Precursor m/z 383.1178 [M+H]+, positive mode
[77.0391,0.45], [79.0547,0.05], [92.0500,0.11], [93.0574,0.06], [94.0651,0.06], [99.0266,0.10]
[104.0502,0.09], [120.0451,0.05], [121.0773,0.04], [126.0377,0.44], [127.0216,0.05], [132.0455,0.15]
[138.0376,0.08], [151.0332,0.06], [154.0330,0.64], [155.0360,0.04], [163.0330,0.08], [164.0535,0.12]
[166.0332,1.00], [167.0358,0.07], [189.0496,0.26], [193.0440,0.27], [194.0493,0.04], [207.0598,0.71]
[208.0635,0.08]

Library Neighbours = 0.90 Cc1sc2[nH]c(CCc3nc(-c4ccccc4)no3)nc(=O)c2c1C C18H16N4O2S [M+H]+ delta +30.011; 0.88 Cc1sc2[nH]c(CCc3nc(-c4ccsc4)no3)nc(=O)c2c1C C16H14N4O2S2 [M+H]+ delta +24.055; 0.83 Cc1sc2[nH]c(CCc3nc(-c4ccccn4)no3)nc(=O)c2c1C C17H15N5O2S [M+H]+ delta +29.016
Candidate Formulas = C19H18N4O3S (+1.5 ppm), C11H25ClF2N4O2S2 (+7.8 ppm), C10H19ClF4N6O3 (-10.0 ppm); 152 CHNOPSFCl formulas within 10 ppm
Formula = C19H18N4O3S
Smiles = C(Oc1ccccc1)c1noc(CCc2nc(=O)c3c(C)c(C)sc3[nH]2)n1
Instrument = Bruker timsTOF Pro 2
Collision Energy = 60 eV
Ccs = 185.9
